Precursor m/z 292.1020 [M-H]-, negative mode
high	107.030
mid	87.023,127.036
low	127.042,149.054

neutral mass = 293.1088
formula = C13H13F2N5O
precursor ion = C13H12F2N5O-
smiles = c1(C(NC(=O)c2cc(F)c(C)cc2F)C2CC2)nn[nH]n1
instrument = Bruker timsTOF Pro 2
collision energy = 60 eV
ccs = 170.2
